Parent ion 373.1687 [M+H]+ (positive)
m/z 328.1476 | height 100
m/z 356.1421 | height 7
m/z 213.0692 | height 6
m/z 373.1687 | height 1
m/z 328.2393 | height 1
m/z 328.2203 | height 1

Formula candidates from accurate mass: C19H24N4O2S (-1.5 ppm), C17H18F2N8 (-2.2 ppm), C12H24N10S2 (-3.4 ppm), C18H29Cl2F3 (+4.3 ppm), C12H29N4O5PS (+4.8 ppm); 42 CHNOPSFCl formulas within 5 ppm. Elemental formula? C19H24N4O2S. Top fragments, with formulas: 356.1421 C19H22N3O2S+; 328.1476 C18H22N3OS+. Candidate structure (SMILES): CC(c1ccccc1)C(NC(=O)c1csc(N2CCCCC2)n1)C(N)=O. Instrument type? Orbitrap ID-X. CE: 20% (normalized).
